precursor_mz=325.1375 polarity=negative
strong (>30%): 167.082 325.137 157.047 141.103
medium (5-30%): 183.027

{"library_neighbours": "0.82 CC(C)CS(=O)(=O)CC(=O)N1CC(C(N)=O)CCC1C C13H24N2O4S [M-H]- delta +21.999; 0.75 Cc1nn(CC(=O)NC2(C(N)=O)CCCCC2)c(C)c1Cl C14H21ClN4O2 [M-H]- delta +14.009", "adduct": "[M-H]-", "formula": "C16H20F2N2O3", "precursor_ion": "C16H19F2N2O3-", "groups": "amide, benzene ring", "smiles": "O=C(N)C1(NC(=O)Cc2ccc(OC(F)F)cc2)CCCCC1", "instrument": "Bruker timsTOF Pro 2", "collision_energy": "20 eV", "ccs": "175.6"}
